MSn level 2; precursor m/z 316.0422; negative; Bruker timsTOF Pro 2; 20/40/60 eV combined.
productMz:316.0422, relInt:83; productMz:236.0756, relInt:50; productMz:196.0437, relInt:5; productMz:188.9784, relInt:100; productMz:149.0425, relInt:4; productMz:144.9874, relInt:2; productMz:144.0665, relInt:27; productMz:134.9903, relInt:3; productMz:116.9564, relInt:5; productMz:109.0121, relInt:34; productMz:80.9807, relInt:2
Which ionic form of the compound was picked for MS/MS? [M-H]-. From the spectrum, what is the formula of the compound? C13H16ClNO4S. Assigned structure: O=C(O)CC1CN(C(=O)CCc2ccc(Cl)s2)CCO1.
